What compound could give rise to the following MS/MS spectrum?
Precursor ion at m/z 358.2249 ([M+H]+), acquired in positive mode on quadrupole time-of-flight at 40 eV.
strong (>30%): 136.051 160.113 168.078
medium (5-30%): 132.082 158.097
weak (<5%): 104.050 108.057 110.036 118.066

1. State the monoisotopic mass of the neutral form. 357.2165
2. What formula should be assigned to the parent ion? C19H28N5O2+
3. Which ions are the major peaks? 168.078 C7H10N3O2+, 160.113 C11H14N+, 158.097 C11H12N+, 136.051 C6H6N3O+, 132.082 C9H10N+
4. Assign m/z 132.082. C9H10N+
5. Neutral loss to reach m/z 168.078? C12H18N2
6. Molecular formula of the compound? C19H27N5O2
7. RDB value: 9
8. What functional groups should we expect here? methoxy, aniline nitrogen, urea, benzene ring, piperidine, pyrazole
9. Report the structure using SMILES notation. COCCn1ccc(NC(=O)N(C)C2CCCN(c3ccccc3)C2)n1
